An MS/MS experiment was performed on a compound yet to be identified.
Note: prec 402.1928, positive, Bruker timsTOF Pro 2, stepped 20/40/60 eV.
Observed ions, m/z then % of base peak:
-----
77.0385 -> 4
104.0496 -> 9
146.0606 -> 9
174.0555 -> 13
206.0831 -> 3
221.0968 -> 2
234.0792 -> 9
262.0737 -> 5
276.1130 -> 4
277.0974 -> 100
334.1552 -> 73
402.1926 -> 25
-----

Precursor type [M+H]+; M(neutral) = 402.1928 - 1.0073 = 401.1855 Da.
formula_candidates=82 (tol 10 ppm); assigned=C23H23N5O2; error=+0.9 ppm; rdbe=15
Reading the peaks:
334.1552 C20H20N3O2+, loss of C3H4N2
277.0974 C17H13N2O2+, loss of C6H11N3
276.1130 C17H14N3O+, loss of C6H10N2O
77.0385 C6H5+, loss of C17H19N5O2; phenyl
Cleavage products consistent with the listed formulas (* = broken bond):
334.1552 *CCCNC(=O)c1cn(-c2ccccc2)nc1-c1ccc(OC)cc1
277.0974 *C(=O)c1cn(-c2ccccc2)nc1-c1ccc(OC)cc1
276.1130 *CNC(=O)c1cn(-c2ccccc2)nc1-c1ccc(*)cc1
77.0385 *c1ccccc1
Answer: N-[3-(1H-imidazol-1-yl)propyl]-3-(4-methoxyphenyl)-1-phenyl-1H-pyrazole-4-carboxamide; C23H23N5O2; c1ccccc1-n1cc(C(=O)NCCCn2ccnc2)c(-c2ccc(OC)cc2)n1
